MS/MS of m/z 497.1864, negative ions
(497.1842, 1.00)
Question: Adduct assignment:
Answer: [M-H]-
Question: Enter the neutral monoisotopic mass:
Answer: 498.1937
Question: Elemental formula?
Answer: C25H30N4O5S
Question: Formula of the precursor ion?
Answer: C25H29N4O5S-
Question: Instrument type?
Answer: Orbitrap ID-X
Question: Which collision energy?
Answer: NCE 20%
